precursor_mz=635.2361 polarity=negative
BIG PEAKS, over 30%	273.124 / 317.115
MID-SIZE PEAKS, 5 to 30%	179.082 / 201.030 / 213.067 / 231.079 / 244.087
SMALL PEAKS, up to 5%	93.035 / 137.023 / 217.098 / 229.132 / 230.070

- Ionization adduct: [2M-H]-
- Neutral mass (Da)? 318.1216
- What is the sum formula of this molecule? C16H18N2O5
- Report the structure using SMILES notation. Cc1oc(CNC(=O)c2ccc(OC(C)C)nc2)cc1C(=O)O
- MS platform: Bruker timsTOF Pro 2
- Collision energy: 40 eV
- Collision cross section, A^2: 264.9
